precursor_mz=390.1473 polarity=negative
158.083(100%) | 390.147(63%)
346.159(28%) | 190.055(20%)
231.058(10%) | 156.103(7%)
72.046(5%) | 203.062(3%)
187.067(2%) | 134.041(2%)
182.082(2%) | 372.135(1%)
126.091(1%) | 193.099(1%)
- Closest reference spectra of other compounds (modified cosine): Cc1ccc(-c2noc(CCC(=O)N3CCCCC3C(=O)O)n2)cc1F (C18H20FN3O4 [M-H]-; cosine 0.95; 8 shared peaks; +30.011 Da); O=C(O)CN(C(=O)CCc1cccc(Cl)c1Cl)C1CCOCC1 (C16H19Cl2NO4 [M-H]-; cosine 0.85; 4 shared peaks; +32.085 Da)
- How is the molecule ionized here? [M-H]-
- Assigned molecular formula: C19H22FN3O5
- Best-matching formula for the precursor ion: C19H21FN3O5-
- Exercise: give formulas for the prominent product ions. 346.159 C18H21FN3O3-, 190.055 C10H7FN2O-, 158.083 C7H12NO3-
- Groups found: carboxylic acid, amide, benzene ring, aryl fluoride
- Annotation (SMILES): Fc1cc(-c2noc(CCC(=O)N(CC(=O)O)C3CCOCC3)n2)ccc1C
- Instrument: Bruker timsTOF Pro 2
- CE: 20/40/60 eV combined
- Collision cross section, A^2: 205.3
